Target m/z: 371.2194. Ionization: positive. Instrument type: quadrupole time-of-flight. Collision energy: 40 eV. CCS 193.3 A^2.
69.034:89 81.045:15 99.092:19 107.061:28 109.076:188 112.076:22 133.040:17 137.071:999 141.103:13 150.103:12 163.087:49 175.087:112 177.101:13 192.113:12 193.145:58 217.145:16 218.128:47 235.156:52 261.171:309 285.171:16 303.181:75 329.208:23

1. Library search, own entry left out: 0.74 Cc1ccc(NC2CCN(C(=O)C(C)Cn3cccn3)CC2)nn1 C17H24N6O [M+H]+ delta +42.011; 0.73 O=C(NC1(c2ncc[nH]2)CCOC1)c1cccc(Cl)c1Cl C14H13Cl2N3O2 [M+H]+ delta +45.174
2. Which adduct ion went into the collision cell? [M+H]+
3. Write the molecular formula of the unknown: C19H26N6O2
4. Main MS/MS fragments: 303.181 C16H23N4O2+, 261.171 C14H21N4O+, 235.156 C12H19N4O+, 193.145 C10H17N4+, 175.087 C10H11N2O+, 137.071 C7H9N2O+, 109.076 C6H9N2+, 69.034 C4H5O+
5. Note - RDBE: 10
6. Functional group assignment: amide, tertiary amine, pyridine, piperazine, pyrazole
7. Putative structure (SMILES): CC(=O)N1CCN(Cc2cccc(NC(=O)CCCn3cccn3)n2)CC1
